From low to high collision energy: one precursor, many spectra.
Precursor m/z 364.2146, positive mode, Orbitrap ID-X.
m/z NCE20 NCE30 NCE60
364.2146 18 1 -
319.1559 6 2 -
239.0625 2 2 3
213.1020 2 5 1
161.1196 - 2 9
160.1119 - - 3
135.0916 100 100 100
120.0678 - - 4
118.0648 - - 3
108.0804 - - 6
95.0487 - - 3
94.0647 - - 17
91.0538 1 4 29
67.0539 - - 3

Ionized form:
[M+H]+
Assign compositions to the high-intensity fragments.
135.0916 C8H11N2+; 94.0647 C6H8N+; 91.0538 C7H7+
Anyone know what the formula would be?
C21H25N5O
Structure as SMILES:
CCc1c(C(=O)NC2CCCc3nn(C)cc32)cnn1Cc1ccccc1
